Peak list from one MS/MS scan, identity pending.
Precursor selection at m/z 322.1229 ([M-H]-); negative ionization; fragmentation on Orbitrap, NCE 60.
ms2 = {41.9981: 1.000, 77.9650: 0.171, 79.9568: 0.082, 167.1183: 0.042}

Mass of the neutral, [M-H]- basis: 322.1229 + 1.0073 = 323.1302 Da
How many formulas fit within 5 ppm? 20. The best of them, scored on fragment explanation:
C15H21N3O3S -0.6 ppm, 100%
C9H22N7O2PS +2.6 ppm, 94%
C12H22FN3O4S -4.1 ppm, 100%
Tie-break: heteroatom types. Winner C15H21N3O3S (-0.6 ppm, RDBE 7); runner-up C12H22FN3O4S needs more element kinds.
Key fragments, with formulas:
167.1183 C9H15N2O-, loss of C6H5NO2S
79.9568 O3S-, loss of C15H20N3
77.9650 NO2S-, loss of C15H20N2O
41.9981 CNO-, loss of C14H20N2O2S; cyanate
Identification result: rac-(1R,2S)-2-(piperidin-4-yl)-N-[(pyridin-2-yl)methanesulfonyl]cyclopropane-1-carboxamide (C15H21N3O3S) with SMILES O=C(NS(=O)(=O)Cc1ccccn1)C1CC1C1CCNCC1.
